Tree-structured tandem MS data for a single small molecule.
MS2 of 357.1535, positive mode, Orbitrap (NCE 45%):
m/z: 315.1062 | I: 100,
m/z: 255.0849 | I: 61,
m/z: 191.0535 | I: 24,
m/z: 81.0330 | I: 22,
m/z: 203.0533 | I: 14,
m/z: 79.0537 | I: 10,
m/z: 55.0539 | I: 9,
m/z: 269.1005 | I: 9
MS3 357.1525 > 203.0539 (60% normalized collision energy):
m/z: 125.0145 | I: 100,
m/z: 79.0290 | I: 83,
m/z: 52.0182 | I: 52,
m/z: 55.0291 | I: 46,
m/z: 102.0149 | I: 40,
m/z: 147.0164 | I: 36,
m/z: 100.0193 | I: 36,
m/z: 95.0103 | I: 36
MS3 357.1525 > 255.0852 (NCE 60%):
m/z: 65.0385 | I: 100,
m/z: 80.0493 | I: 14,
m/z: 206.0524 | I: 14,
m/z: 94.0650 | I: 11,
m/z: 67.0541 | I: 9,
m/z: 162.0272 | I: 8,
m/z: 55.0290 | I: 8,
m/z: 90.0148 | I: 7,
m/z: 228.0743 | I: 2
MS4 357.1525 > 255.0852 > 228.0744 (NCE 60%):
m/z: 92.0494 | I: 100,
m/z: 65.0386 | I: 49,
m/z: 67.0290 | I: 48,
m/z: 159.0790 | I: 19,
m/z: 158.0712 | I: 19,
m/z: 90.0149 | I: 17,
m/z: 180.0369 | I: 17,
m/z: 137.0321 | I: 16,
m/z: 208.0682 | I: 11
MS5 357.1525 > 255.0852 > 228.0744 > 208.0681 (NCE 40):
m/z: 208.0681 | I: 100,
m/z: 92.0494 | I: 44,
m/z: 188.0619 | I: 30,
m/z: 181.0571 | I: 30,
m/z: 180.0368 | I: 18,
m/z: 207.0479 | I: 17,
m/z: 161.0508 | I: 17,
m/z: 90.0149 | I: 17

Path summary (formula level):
C16H20F3N4O2+ -(C9H14O2)-> C7H6F3N4+
C16H20F3N4O2+ -(C5H10O2)-> C11H10F3N4+ -(CHN)-> C10H9F3N3+ -(FH)-> C10H8F2N3+
adduct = [M+H]+
formula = C16H19F3N4O2
smiles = CC1CCN1c1nc(N2CC3C(CC(=O)O)C3C2)cc(C(F)(F)F)n1
name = Ketohexokinase inhibitor 1
